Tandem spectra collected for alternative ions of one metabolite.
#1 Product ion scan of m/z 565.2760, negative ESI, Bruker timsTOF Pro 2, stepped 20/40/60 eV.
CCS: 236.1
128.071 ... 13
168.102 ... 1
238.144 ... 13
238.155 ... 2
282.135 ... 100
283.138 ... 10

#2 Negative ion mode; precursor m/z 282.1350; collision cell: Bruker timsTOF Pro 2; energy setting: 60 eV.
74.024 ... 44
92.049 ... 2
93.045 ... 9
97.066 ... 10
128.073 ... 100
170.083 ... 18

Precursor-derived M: 283.1416 from 565.2760 as [2M-H]-, 283.1423 from 282.1350 as [M-H]-.
{"formula": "C14H21NO5", "fragments": "from the [2M-H]- precursor, 282.135 C14H20NO5-, 238.144 C13H20NO3-, 128.071 C6H10NO2-", "smiles": "O=C(COCC1CC1)N1CC2COCCC2(C(=O)O)C1"}
